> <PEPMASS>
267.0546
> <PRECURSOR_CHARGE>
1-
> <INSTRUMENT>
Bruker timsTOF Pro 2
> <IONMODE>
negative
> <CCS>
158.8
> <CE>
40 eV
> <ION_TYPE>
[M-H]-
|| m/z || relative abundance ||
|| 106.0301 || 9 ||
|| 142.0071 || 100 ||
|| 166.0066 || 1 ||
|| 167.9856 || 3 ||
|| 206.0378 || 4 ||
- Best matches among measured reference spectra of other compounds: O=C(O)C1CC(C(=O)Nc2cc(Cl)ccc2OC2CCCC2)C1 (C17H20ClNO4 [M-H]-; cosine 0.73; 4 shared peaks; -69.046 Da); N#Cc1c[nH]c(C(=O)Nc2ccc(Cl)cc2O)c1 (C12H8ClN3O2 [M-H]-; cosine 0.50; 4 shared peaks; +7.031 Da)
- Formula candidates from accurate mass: C12H13ClN2O3 (+1.5 ppm), C11H18Cl2O3 (-5.3 ppm), C10H17FO3S2 (+5.8 ppm), C11H10F2N4S (+9.1 ppm); 31 CHNOPSFCl formulas within 10 ppm
- Which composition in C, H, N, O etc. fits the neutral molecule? C12H13ClN2O3
- Precursor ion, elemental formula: C12H12ClN2O3-
- Label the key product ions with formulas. 206.0378 C11H9ClNO-; 167.9856 C7H3ClNO2-; 142.0071 C6H5ClNO-; 106.0301 C6H4NO-
- Detected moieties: amide; lactam; phenol; benzene ring; aryl chloride
- Resolved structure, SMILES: Clc1ccc(O)c(NC(=O)C2CCC(=O)NC2)c1
